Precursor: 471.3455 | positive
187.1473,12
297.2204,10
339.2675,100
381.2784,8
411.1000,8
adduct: [M+H-H2O]+
candidate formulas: C31H49FOS (-0.1 ppm), C24H49N4O4P (-0.7 ppm), C18H46ClFN10O2 (+2.1 ppm), C34H48S (+2.3 ppm), C30H48O5 (-2.8 ppm); 27 CHNOPSFCl formulas within 5 ppm
formula: C30H48O5
fragments: 381.2784 C26H37O2+, 339.2675 C24H35O+, 297.2204 C21H29O+, 187.1473 C14H19+
class: Triterpenoids
smiles: CC1CC(C(O)C(C)(C)O)OC2CC3(C)C(=C12)CC(O)C1C2(C)CCC(=O)C(C)(C)C2CCC13C
name: alisol F
instrument: Orbitrap ID-X
collision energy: NCE 20
